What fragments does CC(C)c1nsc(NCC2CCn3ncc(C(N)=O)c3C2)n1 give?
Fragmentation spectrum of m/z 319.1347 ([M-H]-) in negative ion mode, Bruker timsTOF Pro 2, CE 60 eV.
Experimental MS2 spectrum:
mz,intensity
107.060,67
117.047,42
121.077,305
123.044,91
133.079,999
142.043,51
149.062,52
158.071,216
158.075,197
164.083,73
176.084,980
200.094,64
Collision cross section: 178.1
